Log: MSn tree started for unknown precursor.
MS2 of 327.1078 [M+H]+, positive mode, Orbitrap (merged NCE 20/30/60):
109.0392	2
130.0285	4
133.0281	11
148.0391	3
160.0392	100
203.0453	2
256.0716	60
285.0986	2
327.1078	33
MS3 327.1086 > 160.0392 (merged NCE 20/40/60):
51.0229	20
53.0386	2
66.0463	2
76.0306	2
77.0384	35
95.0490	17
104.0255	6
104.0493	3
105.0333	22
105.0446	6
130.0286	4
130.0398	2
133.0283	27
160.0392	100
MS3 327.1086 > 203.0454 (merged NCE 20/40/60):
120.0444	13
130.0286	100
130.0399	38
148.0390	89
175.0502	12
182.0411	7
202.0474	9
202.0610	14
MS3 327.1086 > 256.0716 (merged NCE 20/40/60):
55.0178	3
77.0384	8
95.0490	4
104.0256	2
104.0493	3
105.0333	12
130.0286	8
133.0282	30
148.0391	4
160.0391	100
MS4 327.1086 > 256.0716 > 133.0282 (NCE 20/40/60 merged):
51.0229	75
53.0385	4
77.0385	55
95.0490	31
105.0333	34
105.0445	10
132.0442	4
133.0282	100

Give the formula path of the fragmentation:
C16H15N4O4+ -(C7H9N3O2)-> C9H6NO2+
C16H15N4O4+ -(C3H5NO)-> C13H10N3O3+ -(C5H5N3O)-> C8H5O2+
Formula	C16H14N4O4
Smiles	CC(=O)N1CC(c2nc(CN3C(=O)c4ccccc4C3=O)no2)C1
Name	2-((5-(1-acetylazetidin-3-yl)-1,2,4-oxadiazol-3-yl)methyl)isoindoline-1,3-dione
